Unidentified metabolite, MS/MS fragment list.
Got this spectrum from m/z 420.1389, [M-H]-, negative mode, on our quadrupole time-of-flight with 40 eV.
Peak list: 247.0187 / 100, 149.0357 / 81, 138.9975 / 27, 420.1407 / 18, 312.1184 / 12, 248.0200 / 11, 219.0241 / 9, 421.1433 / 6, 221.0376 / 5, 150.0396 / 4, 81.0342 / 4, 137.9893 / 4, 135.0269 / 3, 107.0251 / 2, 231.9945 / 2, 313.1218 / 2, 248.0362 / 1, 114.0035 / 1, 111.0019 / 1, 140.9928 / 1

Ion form [M-H]-; neutral M computed as 420.1389 + 1.0073 = 421.1462.
Searched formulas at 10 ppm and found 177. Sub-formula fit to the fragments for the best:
C17H22F3N3O6 +0.3 ppm, 92%
C15H25ClFN7O2S -0.3 ppm, 93%
C23H23N3O3S +0.4 ppm, 97%
C16H23N9OS2 -1.2 ppm, 97%
C13H21F2N9O3S +1.3 ppm, 97%
Fragment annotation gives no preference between C23H23N3O3S and C16H23N9OS2; C23H23N3O3S is the formula (+0.4 ppm, RDBE 14).
Peak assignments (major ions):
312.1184 C17H18N3OS-, loss of C6H4O2
221.0376 C10H9N2O2S-, loss of C13H13NO
138.9975 C5H3N2OS-, loss of C18H19NO2
137.9893 C5H2N2OS-, loss of C18H20NO2
81.0342 C5H5O-, loss of C18H17N3O2S
Substructures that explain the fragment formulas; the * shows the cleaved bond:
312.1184 *Nc1nc(CC(=O)N2CCCC2C=Cc2ccccc2)cs1
221.0376 *Cc1csc(NC(=O)c2ccoc2C)n1
81.0342 *c1ccoc1C
The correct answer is 2-methyl-N-(4-{2-oxo-2-[2-(2-phenylethenyl)pyrrolidin-1-yl]ethyl}-1,3-thiazol-2-yl)furan-3-carboxamide, C23H23N3O3S, SMILES Cc1occc1C(=O)Nc1nc(CC(=O)N2CCCC2C=Cc2ccccc2)cs1.
